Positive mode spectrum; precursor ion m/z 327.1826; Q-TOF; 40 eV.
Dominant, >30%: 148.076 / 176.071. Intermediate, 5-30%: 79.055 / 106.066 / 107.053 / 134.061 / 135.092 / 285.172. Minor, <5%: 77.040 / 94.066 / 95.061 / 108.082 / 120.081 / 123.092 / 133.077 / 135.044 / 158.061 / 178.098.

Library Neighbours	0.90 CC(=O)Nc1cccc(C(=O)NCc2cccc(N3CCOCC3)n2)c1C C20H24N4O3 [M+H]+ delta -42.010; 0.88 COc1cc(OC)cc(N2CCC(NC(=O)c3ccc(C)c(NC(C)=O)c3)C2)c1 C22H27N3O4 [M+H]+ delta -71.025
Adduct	[M+H]+
Candidate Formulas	C16H27N2O3P (-1.9 ppm), C18H22N4O2 (+3.2 ppm), C12H24F2N4O4 (-3.8 ppm), C15H32ClO3P (-7.5 ppm), C23H22N2 (-9.1 ppm); 32 CHNOPSFCl formulas within 10 ppm
Formula	C18H22N4O2
Name	N-{2-methyl-5-[3-(1-methyl-1H-pyrazol-4-yl)pyrrolidine-1-carbonyl]phenyl}acetamide
Smiles	CC(=O)Nc1cc(C(=O)N2CCC(c3cnn(C)c3)C2)ccc1C
